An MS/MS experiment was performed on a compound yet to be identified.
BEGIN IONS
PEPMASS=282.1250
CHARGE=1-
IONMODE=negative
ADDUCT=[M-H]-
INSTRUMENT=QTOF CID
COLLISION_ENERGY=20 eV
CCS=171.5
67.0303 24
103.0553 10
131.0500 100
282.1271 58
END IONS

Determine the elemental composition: C16H17N3O2
Functional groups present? amide; benzene ring; furan; imidazole
Elucidated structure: Cc1c(C(=O)NC(C)Cn2ccnc2)oc2ccccc12
